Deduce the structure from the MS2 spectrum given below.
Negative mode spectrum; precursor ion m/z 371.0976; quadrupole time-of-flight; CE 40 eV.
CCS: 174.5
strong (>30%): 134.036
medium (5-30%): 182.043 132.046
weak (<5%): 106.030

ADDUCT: [M-H]-
FORMULA: C15H15F3N4O4
GROUPS: carboxylic acid; amide; pyridine; pyrrolidine; trifluoromethyl
SMILES: O=C(O)C1CN(C(=O)CCn2nc3ccccn3c2=O)CC1C(F)(F)F
